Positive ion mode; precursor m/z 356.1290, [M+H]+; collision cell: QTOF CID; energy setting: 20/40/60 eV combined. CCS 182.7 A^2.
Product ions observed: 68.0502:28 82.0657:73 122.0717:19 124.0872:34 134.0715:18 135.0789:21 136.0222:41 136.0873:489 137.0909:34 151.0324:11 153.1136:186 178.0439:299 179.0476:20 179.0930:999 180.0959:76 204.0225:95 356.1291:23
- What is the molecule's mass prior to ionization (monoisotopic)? 355.1215
- Which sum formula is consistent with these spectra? C16H17N7OS
- How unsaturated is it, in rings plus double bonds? 12
- Key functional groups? urea, pyridine, thiazole
- Structure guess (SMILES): Cn1c(CNC(=O)Nc2nc(-c3cccnc3)cs2)nnc1C1CC1
